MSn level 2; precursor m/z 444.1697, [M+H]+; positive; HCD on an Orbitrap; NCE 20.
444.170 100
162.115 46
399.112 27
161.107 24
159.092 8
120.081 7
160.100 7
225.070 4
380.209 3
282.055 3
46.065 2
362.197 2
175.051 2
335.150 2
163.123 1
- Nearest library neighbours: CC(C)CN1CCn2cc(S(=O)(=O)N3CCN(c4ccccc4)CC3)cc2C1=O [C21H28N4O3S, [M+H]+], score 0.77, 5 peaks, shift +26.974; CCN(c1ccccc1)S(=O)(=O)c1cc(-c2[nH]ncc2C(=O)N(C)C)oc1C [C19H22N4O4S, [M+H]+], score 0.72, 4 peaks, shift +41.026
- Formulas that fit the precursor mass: C21H25N5O4S (-0.7 ppm), C14H28F3NO11 (+2.2 ppm), C14H27F6N5S2 (+2.7 ppm), C12H26ClN9O7 (-4.4 ppm); 103 CHNOPSFCl formulas within 5 ppm
- MolecularFormula: C21H25N5O4S
- Which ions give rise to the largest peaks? 399.112 C19H19N4O4S+; 162.115 C10H14N2+; 161.107 C10H13N2+
- Predicted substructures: amide, aniline nitrogen, sulfonamide, benzene ring, piperazine, furan, pyrazole
- Proper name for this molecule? N,N-DIMETHYL-5-{5-METHYL-4-[(4-PHENYLPIPERAZIN-1-YL)SULFONYL]FURAN-2-YL}-1H-PYRAZOLE-4-CARBOXAMIDE
- Structure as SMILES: Cc1oc(-c2[nH]ncc2C(=O)N(C)C)cc1S(=O)(=O)N1CCN(c2ccccc2)CC1
